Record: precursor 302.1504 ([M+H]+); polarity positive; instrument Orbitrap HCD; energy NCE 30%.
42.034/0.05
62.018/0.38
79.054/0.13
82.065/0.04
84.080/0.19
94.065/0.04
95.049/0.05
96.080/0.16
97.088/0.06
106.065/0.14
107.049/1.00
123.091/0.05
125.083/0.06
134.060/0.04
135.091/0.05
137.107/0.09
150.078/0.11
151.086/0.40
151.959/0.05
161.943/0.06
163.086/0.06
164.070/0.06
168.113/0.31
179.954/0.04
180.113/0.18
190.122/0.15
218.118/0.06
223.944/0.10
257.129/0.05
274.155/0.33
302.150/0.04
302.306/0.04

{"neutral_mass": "301.1426", "formula": "C16H19N3O3", "fragments": "274.155 C15H20N3O2+, 190.122 C12H16NO+, 180.113 C9H14N3O+, 168.113 C8H14N3O+, 151.086 C8H11N2O+, 107.049 C7H7O+, 96.080 C6H10N+, 84.080 C5H10N+", "neutral_losses": "CO (carbon monoxide) to 274.155", "diagnostic_ions": "84.080 = tetrahydropyridinium (piperidine type)", "smiles": "Nc1cc(C2CCN(C(=O)COc3ccccc3)CC2)no1", "name": "1-[4-(5-AMINO-1,2-OXAZOL-3-YL)PIPERIDIN-1-YL]-2-PHENOXYETHAN-1-ONE"}
